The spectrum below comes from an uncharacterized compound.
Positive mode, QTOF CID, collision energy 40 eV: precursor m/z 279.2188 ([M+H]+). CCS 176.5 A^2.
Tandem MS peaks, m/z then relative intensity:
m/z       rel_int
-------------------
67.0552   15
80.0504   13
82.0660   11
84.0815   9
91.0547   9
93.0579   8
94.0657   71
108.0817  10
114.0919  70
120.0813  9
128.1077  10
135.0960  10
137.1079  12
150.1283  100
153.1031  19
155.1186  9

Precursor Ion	C15H27N4O+
Fragments	114.0919 C6H12NO+, 94.0657 C6H8N+, 82.0660 C5H8N+, 80.0504 C5H6N+, 67.0552 C5H7+
Formula	C15H26N4O
Groups	alcohol, tertiary amine, piperidine
Name	1-{[1-(3,3-dimethylcyclopentyl)-1H-1,2,3-triazol-4-yl]methyl}piperidin-4-ol
Smiles	C1CC(n2cc(CN3CCC(O)CC3)nn2)CC1(C)C
